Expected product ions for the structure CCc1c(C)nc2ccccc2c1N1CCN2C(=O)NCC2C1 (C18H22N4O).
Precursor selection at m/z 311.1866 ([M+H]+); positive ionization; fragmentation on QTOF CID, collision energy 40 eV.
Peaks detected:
131.073 119
144.081 88 C10H10N+
157.089 216 C11H11N+
170.094 47
172.111 414 C12H14N+
183.092 187 C12H11N2+
187.123 144 C12H15N2+
197.108 89 C13H13N2+
199.123 455 C13H15N2+
211.123 47 C14H15N2+
213.139 65 C14H17N2+
268.145 84 C16H18N3O+
311.187 999 C18H23N4O+
CCS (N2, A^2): 176.1
